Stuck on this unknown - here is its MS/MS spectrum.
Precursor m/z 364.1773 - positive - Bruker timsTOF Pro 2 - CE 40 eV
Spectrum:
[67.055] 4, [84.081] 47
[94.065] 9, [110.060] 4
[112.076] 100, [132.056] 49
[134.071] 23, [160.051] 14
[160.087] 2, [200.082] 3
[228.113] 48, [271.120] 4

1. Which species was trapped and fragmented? [M+H]+
2. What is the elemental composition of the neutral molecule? C20H21N5O2
3. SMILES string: O=C(Nc1ccc2[nH]ncc2c1)C1CCN(C(=O)Nc2ccccc2)CC1
4. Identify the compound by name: N4-(1H-indazol-5-yl)-N1-phenylpiperidine-1,4-dicarboxamide
